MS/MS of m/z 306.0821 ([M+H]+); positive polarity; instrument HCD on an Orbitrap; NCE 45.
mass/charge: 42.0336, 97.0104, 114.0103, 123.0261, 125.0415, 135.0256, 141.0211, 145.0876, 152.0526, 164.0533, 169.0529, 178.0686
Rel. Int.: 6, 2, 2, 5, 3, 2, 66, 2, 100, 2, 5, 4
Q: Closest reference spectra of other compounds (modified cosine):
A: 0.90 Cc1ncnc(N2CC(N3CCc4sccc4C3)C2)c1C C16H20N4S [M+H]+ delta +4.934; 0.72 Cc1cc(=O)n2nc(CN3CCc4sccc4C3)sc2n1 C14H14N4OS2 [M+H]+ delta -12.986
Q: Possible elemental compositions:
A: C15H16ClN3S (-1.7 ppm), C11H14F2N3O3P (+2.4 ppm), C17H17Cl2N (+3.3 ppm), C10H19ClF2NO3P (-3.6 ppm), C11H17FN3O2PS (-4.9 ppm); 26 CHNOPSFCl formulas within 5 ppm
Q: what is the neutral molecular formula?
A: C15H16ClN3S
Q: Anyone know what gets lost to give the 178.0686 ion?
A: C5H5ClN2
Q: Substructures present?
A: tertiary amine; pyridine; thiophene; aryl chloride
Q: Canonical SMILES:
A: Clc1cnccc1N1CC(N2CCc3sccc3C2)C1
